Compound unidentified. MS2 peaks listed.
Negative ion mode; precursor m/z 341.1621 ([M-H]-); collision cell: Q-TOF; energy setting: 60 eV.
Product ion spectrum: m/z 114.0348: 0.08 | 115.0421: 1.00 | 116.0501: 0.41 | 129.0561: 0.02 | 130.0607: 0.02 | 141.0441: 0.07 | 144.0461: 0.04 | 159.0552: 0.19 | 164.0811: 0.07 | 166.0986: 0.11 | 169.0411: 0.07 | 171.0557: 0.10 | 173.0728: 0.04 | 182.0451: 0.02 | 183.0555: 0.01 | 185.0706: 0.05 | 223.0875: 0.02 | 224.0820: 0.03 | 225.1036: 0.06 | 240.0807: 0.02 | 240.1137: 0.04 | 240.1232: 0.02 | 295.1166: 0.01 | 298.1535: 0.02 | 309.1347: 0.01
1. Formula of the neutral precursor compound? C18H22N4O3
2. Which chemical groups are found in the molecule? amide, methoxy, urea, benzene ring, indole, piperidine
3. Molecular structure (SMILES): COCCN1C(=O)NC2CN(C(=O)c3cccc4[nH]ccc34)CCC21
